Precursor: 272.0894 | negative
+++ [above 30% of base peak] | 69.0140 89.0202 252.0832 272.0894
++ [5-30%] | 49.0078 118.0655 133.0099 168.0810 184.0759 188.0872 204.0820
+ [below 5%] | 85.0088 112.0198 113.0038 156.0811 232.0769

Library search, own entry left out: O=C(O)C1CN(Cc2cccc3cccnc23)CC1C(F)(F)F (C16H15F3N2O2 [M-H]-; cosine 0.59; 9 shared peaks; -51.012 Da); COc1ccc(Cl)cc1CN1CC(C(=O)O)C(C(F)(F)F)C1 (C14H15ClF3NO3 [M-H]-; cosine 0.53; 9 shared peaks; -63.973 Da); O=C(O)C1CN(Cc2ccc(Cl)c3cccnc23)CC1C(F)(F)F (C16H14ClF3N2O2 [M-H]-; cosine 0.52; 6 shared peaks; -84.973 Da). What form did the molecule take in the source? [M-H]-. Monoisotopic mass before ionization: 273.0977. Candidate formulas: C10H21ClFNO2S (+0.4 ppm), C8H15ClF3N5 (-0.5 ppm), C9H21FNO3PS (+1.1 ppm), C8H17F2N3O3S (+3.0 ppm), C13H14F3NO2 (-3.6 ppm); 15 CHNOPSFCl formulas within 5 ppm. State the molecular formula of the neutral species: C13H14F3NO2. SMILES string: O=C(O)C1CN(Cc2ccccc2)CC1C(F)(F)F. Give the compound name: 1-benzyl-4-(trifluoromethyl)pyrrolidine-3-carboxylic acid. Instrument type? Orbitrap ID-X. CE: NCE 20/30/60 merged.
